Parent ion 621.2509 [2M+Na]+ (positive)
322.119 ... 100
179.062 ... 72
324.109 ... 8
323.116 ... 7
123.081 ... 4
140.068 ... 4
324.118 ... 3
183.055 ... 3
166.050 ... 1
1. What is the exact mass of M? 299.1304
2. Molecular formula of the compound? C13H21N3O3S
3. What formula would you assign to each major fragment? 322.119 C13H21N3NaO3S+, 179.062 C7H12N2NaS+, 140.068 C5H11NNaO2+
4. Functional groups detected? methoxy, urea, thiazole
5. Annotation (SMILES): COC1COCC1NC(=O)Nc1ncc(C(C)(C)C)s1
6. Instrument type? Bruker timsTOF Pro 2
7. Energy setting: 40 eV
8. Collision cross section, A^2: 263.8
